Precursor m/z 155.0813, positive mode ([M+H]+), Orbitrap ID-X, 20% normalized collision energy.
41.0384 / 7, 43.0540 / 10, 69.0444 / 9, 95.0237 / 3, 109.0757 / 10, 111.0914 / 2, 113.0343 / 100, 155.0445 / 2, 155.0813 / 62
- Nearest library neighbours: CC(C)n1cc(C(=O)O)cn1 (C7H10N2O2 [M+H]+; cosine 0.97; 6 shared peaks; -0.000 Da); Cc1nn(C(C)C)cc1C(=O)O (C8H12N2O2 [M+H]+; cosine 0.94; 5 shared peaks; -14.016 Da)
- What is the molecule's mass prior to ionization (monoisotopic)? 154.0742
- State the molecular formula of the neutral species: C7H10N2O2
- Formula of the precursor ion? C7H11N2O2+
- Fragment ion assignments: 113.0343 C4H5N2O2+, 109.0757 C6H9N2+, 43.0540 C3H7+
- Moieties: carboxylic acid, pyrazole
- Title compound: 1-Propyl-1H-pyrazole-4-carboxylic acid
- Proposed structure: CCCn1cc(C(=O)O)cn1
